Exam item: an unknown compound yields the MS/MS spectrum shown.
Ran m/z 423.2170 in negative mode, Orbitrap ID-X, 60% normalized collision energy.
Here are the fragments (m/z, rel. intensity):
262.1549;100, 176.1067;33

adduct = [M+Cl]-
formula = C21H32N4O3
smiles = C1CCCC(NC(=O)NCCNC(=O)c2ccc(NC(=O)C(C)(C)C)cc2)C1
